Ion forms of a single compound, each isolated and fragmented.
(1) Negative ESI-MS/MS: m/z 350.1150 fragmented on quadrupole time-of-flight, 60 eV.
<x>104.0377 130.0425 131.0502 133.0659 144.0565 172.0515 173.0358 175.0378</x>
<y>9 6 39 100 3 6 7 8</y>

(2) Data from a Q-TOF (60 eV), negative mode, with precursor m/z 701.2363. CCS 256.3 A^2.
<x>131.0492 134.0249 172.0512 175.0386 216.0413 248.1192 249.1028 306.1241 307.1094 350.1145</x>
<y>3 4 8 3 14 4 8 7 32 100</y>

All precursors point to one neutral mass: 351.1223 from 350.1150 as [M-H]-, 351.1218 from 701.2363 as [2M-H]-.
What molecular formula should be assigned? C19H17N3O4
Assigned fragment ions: from the [M-H]- precursor, 172.0515 C9H6N3O-, 133.0659 C9H9O-, 131.0502 C9H7O-, 130.0425 C7H4N3-
What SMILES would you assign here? C(=O)(COc1ccc2c(c1)CCC2)Nc1cccc(-c2noc(=O)[nH]2)c1
